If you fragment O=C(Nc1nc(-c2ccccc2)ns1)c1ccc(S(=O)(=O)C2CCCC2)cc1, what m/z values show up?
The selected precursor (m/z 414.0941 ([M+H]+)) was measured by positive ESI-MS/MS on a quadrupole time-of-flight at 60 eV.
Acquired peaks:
121.029	100
168.996	20	C7H5O3S+
104.026	14
93.034	13
253.068	5
281.063	3
178.044	2	C8H8N3S+
237.059	2	C12H13O3S+
181.973	2
